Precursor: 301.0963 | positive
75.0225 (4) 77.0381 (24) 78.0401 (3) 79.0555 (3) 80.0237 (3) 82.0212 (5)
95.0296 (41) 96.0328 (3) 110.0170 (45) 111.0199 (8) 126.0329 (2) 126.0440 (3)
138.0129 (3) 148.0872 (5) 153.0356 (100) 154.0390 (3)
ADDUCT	[M+Na]+
CANDIDATE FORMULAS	C15H19O3P (-0.4 ppm), C14H15FN2O3 (+1.5 ppm), C9H16ClFN6O (+4.5 ppm), C12H15ClN6 (+8.7 ppm); 29 CHNOPSFCl formulas within 10 ppm
FORMULA	C14H15FN2O3
DIAGNOSTIC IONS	77.0381 = phenyl
SMILES	c1(C(=O)N(C)Cc2cc(C)on2)ccc(OC)cc1F
INSTRUMENT	Bruker timsTOF Pro 2
COLLISION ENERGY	60 eV
CCS	168.2
